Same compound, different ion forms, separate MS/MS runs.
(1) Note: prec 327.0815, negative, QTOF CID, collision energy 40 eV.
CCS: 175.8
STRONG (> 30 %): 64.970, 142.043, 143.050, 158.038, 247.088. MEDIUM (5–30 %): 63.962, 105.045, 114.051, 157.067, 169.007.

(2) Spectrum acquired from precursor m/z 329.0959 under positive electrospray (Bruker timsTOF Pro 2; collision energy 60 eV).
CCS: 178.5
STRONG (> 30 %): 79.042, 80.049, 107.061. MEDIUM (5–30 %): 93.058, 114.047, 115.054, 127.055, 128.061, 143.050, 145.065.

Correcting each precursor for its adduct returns 328.0888 from 327.0815 as [M-H]-, 328.0886 from 329.0959 as [M+H]+.
formula	C17H16N2O3S
fragments	from the [M+H]+ precursor, 115.054 C9H7+, 114.047 C9H6+, 107.061 C6H7N2+, 80.049 C5H6N+, 79.042 C5H5N+
smiles	COc1ccc(S(=O)(=O)NCc2cccnc2)c2ccccc12
name	4-methoxy-N-[(pyridin-3-yl)methyl]naphthalene-1-sulfonamide
